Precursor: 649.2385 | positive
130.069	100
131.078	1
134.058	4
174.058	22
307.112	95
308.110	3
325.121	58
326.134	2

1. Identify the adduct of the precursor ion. [2M+H]+
2. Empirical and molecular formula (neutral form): C15H20N2O4S
3. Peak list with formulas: 325.121 C15H21N2O4S+; 174.058 C7H12NO2S+; 130.069 C6H12NS+
4. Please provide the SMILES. CC1CN(C(=O)NCc2cccc(C(=O)O)c2)CCS(=O)C1
5. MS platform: Bruker timsTOF Pro 2
6. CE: 40 eV
7. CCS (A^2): 228.7
